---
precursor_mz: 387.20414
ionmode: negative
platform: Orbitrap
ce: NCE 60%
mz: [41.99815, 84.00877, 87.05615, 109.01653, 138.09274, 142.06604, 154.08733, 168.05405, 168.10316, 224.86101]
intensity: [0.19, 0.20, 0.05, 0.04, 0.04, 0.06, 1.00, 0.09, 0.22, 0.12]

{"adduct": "[M-H]-", "neutral_mass": "388.2111", "formula": "C20H28N4O4", "fragments": "168.10316 C9H14NO2-; 154.08733 C8H12NO2-; 142.06604 C10H8N-; 138.09274 C8H12NO-; 87.05615 C3H7N2O-; 84.00877 C3H2NO2-; 41.99815 CNO-", "class": "Organic acids and derivatives > Carboxylic acids and derivatives > Amino acids, peptides, and analogues", "smiles": "CNC(=O)C(Cc1c[nH]c2ccccc12)NC(=O)C(CC(=O)NO)CC(C)C", "name": "Ilomastat"}
